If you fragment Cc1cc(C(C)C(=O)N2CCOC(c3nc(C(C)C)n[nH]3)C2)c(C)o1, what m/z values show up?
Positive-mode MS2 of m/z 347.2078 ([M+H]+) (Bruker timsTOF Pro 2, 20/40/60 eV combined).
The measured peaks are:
{"MZ": [95.086,109.065,123.081,126.103,151.076,154.098,197.140,347.209],
 "rel_int": [0.050,0.037,1.000,0.086,0.469,0.109,0.428,0.552],
 "ion": ["C7H11+","C7H9O+","C8H11O+","C6H12N3+","C9H11O2+","C7H12N3O+","C9H17N4O+","C18H27N4O3+"]}
Ion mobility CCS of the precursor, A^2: 182.0
